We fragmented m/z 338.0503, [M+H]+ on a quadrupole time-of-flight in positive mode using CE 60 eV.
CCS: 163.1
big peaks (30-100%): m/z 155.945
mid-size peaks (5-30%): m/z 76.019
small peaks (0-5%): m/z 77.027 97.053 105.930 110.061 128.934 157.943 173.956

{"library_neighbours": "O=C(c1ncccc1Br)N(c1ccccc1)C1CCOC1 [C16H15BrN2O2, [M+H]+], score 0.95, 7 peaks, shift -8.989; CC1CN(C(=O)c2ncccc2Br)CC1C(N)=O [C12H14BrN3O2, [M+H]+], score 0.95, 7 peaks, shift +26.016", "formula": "C14H16BrN3O2", "groups": "amide, lactam, pyridine, piperidine, aryl bromide", "smiles": "CN1CC2C(CCCN2C(=O)c2ncccc2Br)C1=O"}
